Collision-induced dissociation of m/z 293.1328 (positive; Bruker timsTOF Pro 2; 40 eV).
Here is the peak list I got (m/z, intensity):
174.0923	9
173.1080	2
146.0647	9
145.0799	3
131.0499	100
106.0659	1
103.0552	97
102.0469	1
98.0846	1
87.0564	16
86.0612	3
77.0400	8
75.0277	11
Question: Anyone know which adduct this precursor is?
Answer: [M+H]+
Question: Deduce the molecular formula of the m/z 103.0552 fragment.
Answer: C8H7+
Question: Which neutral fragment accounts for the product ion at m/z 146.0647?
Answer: C9H9NO
Question: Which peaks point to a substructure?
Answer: 77.0400 = phenyl
Question: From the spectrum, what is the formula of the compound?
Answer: C15H20N2O2S
Question: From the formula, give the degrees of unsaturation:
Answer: 7
Question: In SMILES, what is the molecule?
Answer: CC(SC)C(=O)N1CCNC(=O)CC1c1ccccc1
